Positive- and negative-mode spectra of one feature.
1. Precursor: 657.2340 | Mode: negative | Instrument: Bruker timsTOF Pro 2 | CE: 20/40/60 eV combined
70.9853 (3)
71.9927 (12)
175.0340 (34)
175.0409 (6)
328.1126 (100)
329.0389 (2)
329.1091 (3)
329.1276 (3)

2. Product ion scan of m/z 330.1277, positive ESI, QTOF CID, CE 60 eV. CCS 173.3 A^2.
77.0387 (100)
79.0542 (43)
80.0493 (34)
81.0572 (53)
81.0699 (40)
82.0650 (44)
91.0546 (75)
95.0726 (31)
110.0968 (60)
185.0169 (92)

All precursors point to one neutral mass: 329.1206 from 657.2340 as [2M-H]-; 329.1204 from 330.1277 as [M+H]+.
{"formula": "C17H19N3O2S", "fragments": "from the [M+H]+ precursor, 185.0169 C10H5N2S+; 110.0968 C7H12N+; 91.0546 C7H7+; 81.0572 C5H7N+; 77.0387 C6H5+", "name": "rac-3-[(2R,3S)-2-cyclopropyloxolan-3-yl]-1-(3-phenyl-1,2-thiazol-4-yl)urea", "smiles": "O=C(Nc1csnc1-c1ccccc1)NC1CCOC1C1CC1"}
